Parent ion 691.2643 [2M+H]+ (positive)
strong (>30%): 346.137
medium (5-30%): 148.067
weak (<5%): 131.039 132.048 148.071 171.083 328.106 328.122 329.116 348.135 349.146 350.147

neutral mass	345.1289
formula	C18H17F2N3O2
fragments	346.137 C18H18F2N3O2+, 148.067 C5H8F2N3+
smiles	COc1ccc2cccc(CC(=O)NCc3nccn3C(F)F)c2c1
instrument	Bruker timsTOF Pro 2
collision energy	40 eV
ccs	235.7
